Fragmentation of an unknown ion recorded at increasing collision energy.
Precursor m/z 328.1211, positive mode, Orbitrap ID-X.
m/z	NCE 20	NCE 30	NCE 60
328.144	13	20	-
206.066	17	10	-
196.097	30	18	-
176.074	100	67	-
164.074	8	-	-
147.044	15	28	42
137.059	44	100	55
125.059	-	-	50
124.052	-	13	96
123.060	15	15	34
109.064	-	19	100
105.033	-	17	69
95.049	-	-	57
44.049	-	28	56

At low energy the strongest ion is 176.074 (C7H14NO2S+), but at high energy 109.064 (C7H9O+) outgrows it.
{"adduct": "[M+H]+", "formula": "C15H21NO5S", "smiles": "COc1ccc(OCC(=O)N(C)C2(C)CCS(=O)(=O)C2)cc1"}
